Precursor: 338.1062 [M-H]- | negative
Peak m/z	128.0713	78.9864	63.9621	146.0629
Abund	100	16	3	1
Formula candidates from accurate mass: C16H21NO5S (-1.7 ppm), C17H17N5OS (-5.6 ppm), C11H16F3N5O4 (-5.8 ppm), C9H19ClFN9S (-6.5 ppm), C11H22ClF4N3S (-7.2 ppm); 64 CHNOPSFCl formulas within 10 ppm
What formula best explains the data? C16H21NO5S
Which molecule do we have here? 1-(2-methanesulfonyl-3-phenylpropanoyl)-3-methylpyrrolidine-3-carboxylic acid
Which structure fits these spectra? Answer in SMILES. CC1(C(=O)O)CCN(C(=O)C(Cc2ccccc2)S(C)(=O)=O)C1
Instrument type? Bruker timsTOF Pro 2
CE: 40 eV
Collision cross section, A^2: 177.5
